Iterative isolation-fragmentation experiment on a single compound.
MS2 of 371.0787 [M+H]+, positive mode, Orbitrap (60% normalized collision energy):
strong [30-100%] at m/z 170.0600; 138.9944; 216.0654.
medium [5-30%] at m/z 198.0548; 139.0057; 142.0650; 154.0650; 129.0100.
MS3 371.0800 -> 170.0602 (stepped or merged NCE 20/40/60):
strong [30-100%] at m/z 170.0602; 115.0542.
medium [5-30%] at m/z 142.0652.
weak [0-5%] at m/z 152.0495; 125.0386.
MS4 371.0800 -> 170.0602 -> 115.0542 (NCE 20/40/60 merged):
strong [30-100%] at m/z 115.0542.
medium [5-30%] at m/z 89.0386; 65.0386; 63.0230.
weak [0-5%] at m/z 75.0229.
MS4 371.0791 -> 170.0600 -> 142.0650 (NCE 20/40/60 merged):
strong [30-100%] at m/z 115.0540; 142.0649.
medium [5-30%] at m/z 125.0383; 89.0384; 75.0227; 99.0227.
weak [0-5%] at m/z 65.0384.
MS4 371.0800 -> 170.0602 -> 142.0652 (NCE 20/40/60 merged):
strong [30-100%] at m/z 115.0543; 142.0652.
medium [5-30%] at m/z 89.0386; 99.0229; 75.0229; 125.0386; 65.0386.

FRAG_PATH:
C19H16ClN2O4+ -(C8H8ClNO3)-> C11H8NO+ -(C2HNO)-> C9H7+
C19H16ClN2O4+ -(C8H8ClNO3)-> C11H8NO+ -(CO)-> C10H8N+
C19H16ClN2O4+ -(C8H8ClNO3)-> C11H8NO+ -(CO)-> C10H8N+
Top-ranked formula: C19H15ClN2O4. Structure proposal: O=C(NC(Cc1cc(=O)[nH]c2ccccc12)C(=O)O)c1ccc(Cl)cc1. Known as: rebamipide.
